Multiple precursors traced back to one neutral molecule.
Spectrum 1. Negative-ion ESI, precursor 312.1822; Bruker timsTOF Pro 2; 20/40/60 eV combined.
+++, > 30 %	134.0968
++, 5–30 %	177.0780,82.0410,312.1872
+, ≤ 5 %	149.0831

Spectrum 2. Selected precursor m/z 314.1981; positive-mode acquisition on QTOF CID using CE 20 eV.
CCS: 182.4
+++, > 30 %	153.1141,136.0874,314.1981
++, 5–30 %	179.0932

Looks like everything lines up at 313.1895 from 312.1822 as [M-H]-, 313.1908 from 314.1981 as [M+H]+ neutral.
So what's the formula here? C17H23N5O
MS2 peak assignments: from the [M-H]- precursor, 177.0780 C8H9N4O-, 149.0831 C7H9N4-, 134.0968 C9H12N-, 82.0410 C3H4N3-
SMILES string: CCCc1ccc(NC(=O)NC2CCCn3nc(C)nc32)cc1
